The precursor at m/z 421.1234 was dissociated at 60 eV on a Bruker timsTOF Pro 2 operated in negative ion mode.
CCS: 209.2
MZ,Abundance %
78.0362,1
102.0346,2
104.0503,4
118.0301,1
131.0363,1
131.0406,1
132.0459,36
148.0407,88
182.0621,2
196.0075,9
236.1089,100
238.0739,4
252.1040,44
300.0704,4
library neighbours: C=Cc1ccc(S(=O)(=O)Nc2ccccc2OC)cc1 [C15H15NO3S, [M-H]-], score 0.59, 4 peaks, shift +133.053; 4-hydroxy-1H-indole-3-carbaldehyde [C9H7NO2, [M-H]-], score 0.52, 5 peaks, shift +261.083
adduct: [M-H]-
formula: C23H22N2O4S
precursor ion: C23H21N2O4S-
name: N-(4-methoxyphenyl)-4-(3-phenylazetidine-1-carbonyl)benzene-1-sulfonamide
smiles: COc1ccc(NS(=O)(=O)c2ccc(C(=O)N3CC(c4ccccc4)C3)cc2)cc1
